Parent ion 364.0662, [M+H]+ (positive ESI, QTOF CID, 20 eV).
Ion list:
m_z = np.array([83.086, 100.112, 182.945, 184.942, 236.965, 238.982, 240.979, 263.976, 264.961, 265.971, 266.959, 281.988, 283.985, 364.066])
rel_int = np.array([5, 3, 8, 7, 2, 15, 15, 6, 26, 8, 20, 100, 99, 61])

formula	C16H18BrN3O2
smiles	O=C(Cc1noc(-c2ccccc2Br)n1)NC1CCCCC1
